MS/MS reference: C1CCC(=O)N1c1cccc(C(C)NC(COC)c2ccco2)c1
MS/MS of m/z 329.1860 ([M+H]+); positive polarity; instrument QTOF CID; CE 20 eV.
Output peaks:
HIGH, > 30 %	125.0599 188.1076
MID, 5–30 %	95.0497
